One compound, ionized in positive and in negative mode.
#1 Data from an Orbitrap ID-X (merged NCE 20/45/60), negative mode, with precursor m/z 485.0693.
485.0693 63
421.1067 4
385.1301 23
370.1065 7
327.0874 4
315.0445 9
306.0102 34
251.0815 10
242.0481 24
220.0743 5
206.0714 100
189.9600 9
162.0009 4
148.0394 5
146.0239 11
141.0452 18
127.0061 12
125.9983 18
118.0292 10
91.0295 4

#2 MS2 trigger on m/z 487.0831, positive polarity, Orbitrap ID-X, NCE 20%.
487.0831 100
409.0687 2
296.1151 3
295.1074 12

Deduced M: 486.0766 from 485.0693 as [M-H]-; 486.0758 from 487.0831 as [M+H]+.
Formula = C22H19ClN4O5S
Fragments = from the [M+H]+ precursor, 295.1074 C17H15N2O3+
Name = N-(5-CHLOROPYRIDIN-2-YL)-5-[5-(3,4-DIMETHOXYPHENYL)-1,3,4-OXADIAZOL-2-YL]-2-METHYLBENZENE-1-SULFONAMIDE
Smiles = COc1ccc(-c2nnc(-c3ccc(C)c(S(=O)(=O)Nc4ccc(Cl)cn4)c3)o2)cc1OC
